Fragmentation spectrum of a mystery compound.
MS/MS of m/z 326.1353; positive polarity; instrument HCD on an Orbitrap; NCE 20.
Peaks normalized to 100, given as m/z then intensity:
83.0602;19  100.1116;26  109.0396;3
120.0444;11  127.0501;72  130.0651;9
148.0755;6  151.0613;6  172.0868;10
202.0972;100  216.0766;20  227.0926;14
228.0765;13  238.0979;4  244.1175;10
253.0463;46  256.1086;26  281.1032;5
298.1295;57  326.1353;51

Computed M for [M+H]+: 326.1353 - 1.0073 = 325.1280
Of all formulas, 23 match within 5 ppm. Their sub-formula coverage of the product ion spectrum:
C12H19ClF3N5 -0.3 ppm, 74%
C15H23N3OS2 -0.7 ppm, 71%
C14H19N3O6 +2.0 ppm, 58%
C15H15N7O2 -2.2 ppm, 98%
C8H20F4N5O2P -3.2 ppm, 57%
Preferred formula C15H15N7O2 -- -2.2 ppm, RDBE 12, strongest fragment support.
Explaining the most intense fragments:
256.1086 C14H14N3O2+, loss of CH2N4
228.0765 C12H10N3O2+, loss of C3H6N4
216.0766 C11H10N3O2+, loss of C4H6N4
202.0972 C11H12N3O+, loss of C4H4N4O
83.0602 C4H7N2+, loss of C11H9N5O2
Here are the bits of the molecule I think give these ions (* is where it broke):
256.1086 *CCC(=O)Nc1ccc(C(=O)c2nccn2C)cc1
228.0765 *C(=O)Nc1ccc(C(=O)c2nccn2C)cc1
216.0766 *C(=O)Nc1ccc(C(=O)c2nccn2*)cc1
202.0972 *Nc1ccc(C(=O)c2nccn2C)cc1
What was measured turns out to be Cn1ccnc1C(=O)c1ccc(NC(=O)CCn2cnnn2)cc1, i.e. C15H15N7O2.
